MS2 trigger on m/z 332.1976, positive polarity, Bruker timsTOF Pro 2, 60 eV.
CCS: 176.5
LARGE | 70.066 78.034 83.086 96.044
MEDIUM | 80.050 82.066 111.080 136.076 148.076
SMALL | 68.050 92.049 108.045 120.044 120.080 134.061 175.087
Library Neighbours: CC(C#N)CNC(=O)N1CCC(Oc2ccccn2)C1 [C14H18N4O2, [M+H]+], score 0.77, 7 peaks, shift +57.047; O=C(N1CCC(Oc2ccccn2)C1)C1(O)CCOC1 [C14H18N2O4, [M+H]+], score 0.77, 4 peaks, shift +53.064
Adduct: [M+H]+
Neutral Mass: 331.1896
Formula: C18H25N3O3
Diagnostic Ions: 70.066 = pyrrolinium (proline/pyrrolidine immonium)
Smiles: O=C(CC1CCCC1)NCC(=O)N1CCC(Oc2ccccn2)C1
